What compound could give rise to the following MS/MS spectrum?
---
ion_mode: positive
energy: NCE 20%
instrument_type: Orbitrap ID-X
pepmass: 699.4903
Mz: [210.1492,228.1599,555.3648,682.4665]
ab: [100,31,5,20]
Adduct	[M+NH4]+
Formula	C36H63N3O9
Class	Depsipeptides
Name	Enniatin A
Smiles	CCC(C)C1C(=O)OC(C(C)C)C(=O)N(C)C(C(C)CC)C(=O)OC(C(C)C)C(=O)N(C)C(C(C)CC)C(=O)OC(C(C)C)C(=O)N1C
Main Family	Nectriaceae
